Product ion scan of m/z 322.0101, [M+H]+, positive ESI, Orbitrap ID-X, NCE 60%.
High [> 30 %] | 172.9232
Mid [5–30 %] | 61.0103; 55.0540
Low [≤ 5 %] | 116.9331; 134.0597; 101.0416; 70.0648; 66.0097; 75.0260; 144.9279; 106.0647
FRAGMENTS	172.9232 C5H2BrO2+, 61.0103 C2H5S+, 55.0540 C4H7+
FORMULA	C11H16BrNO3S
RDBE	4
SMILES	COC(CCSC)CNC(=O)c1ccc(Br)o1
